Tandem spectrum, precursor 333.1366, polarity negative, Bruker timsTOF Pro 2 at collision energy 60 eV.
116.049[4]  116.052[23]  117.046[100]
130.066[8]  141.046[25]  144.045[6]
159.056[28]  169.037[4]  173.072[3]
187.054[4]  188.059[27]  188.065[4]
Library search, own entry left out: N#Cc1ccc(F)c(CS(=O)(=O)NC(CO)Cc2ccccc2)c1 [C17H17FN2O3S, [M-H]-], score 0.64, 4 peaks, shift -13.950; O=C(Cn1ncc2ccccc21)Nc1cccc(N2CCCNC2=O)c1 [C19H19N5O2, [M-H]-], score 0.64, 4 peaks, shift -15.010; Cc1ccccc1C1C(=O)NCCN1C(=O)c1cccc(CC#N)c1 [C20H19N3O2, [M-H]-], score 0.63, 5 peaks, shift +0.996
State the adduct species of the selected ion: [M-H]-
Formulas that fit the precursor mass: C16H19FN4O3 (-0.7 ppm), C10H20FN8O2P (+2.4 ppm), C19H18N4O2 (+2.7 ppm), C9H25ClFN6O2P (-3.1 ppm), C16H22N4O2S (-7.4 ppm); 56 CHNOPSFCl formulas within 10 ppm
Chemical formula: C19H18N4O2
functional_groups: amide; lactam; aniline nitrogen; nitrile; benzene ring
Molecular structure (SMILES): Cc1ccc(C(N)=O)cc1NC1CCN(c2ccc(C#N)cc2)C1=O
